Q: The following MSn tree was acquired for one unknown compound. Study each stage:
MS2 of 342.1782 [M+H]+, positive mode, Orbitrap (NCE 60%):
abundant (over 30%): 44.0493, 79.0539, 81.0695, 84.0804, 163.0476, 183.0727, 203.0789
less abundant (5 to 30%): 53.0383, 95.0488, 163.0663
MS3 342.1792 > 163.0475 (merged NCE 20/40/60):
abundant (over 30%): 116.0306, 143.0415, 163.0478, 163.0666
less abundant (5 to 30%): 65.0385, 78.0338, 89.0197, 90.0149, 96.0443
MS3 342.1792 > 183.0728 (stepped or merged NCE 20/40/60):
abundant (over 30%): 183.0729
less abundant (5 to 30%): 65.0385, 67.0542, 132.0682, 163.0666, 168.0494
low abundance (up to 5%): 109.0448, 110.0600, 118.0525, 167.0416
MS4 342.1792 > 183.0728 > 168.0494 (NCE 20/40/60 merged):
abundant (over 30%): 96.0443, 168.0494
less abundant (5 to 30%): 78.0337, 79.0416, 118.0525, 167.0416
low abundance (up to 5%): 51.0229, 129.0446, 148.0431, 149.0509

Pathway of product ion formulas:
C17H23F3N3O+ -(C11H17NO)-> C6H6F3N2+
C17H23F3N3O+ -(C8H14FNO)-> C9H9F2N2+ -(CH3)-> C8H6F2N2+
Formula: C17H22F3N3O
Smiles: C#CCCCCC(=O)N(C)CC1CCc2nc(C(F)(F)F)cn2C1
Name: N-methyl-N-{[2-(trifluoromethyl)-5H,6H,7H,8H-imidazo[1,2-a]pyridin-6-yl]methyl}hept-6-ynamide
